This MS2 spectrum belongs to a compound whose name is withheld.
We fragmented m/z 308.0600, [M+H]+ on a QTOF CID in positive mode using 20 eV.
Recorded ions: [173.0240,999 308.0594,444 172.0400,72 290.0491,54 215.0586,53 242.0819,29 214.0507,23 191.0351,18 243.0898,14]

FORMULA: C14H13NO5S
NAME: N-(1,1-dioxo-1lambda6-thiolan-3-yl)-2-oxo-2H-chromene-3-carboxamide
SMILES: O=C(NC1CCS(=O)(=O)C1)c1cc2ccccc2oc1=O
